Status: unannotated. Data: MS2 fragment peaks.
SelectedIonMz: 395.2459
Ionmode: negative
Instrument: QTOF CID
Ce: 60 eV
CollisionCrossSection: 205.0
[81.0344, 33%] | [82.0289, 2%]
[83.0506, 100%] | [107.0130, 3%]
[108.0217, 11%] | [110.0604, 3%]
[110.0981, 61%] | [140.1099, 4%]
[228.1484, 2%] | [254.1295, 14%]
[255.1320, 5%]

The [M-H]- assignment implies a neutral mass of 395.2459 + 1.0073 = 396.2532 Da.
43 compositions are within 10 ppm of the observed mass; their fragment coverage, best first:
C14H34FN8O2P +1.4 ppm, 100%
C23H32N4O2 +1.6 ppm, 98%
C21H37N2O3P -2.5 ppm, 98%
Fragment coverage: C23H32N4O2 equals C14H34FN8O2P. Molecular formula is C23H32N4O2 (+1.6 ppm, RDBE 10).
Top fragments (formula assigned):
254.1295 C15H16N3O-, loss of C8H15NO
140.1099 C8H14NO-, loss of C15H17N3O
110.0981 C7H12N-, loss of C16H19N3O2
108.0217 C4H2N3O-, loss of C19H29NO
107.0130 C6H3O2-, loss of C17H28N4
83.0506 C5H7O-, loss of C18H24N4O
81.0344 C5H5O-, loss of C18H26N4O
Identified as N-{1-[(4-tert-butylphenyl)methyl]-1H-pyrazol-5-yl}-6-oxa-9-azaspiro[3.6]decane-9-carboxamide (C23H32N4O2); SMILES: CC(C)(C)c1ccc(Cn2nccc2NC(=O)N2CCOCC3(CCC3)C2)cc1
